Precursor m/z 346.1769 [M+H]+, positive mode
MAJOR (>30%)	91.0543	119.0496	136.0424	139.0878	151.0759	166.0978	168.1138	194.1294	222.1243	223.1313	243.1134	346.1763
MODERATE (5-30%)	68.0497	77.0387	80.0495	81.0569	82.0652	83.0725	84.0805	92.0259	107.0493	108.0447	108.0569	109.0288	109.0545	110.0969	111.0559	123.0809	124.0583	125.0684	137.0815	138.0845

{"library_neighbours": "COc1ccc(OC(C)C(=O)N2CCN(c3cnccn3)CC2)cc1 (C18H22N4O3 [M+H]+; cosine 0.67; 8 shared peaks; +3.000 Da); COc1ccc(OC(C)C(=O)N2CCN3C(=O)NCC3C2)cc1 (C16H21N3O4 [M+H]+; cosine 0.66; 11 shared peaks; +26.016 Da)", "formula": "C18H23N3O4", "fragments": "222.1243 C11H16N3O2+; 168.1138 C8H14N3O+; 151.0759 C9H11O2+", "diagnostic_ions": "77.0387 = phenyl", "smiles": "C1(c2nc(C)no2)CCCN(C(=O)C(C)Oc2ccc(OC)cc2)C1", "instrument": "Bruker timsTOF Pro 2", "collision_energy": "stepped 20/40/60 eV", "ccs": "177.7"}
